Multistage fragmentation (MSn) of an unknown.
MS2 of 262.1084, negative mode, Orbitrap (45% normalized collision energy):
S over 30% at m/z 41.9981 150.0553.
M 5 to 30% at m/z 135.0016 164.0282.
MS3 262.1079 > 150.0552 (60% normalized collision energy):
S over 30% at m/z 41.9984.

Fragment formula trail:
C14H16NO4- -(C6H8O2)-> C8H8NO2-
What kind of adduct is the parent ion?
[M-H]-
MolecularFormula:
C14H17NO4
What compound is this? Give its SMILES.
O=C(NCC1(C(=O)O)CCC1)c1ccc(CO)cc1
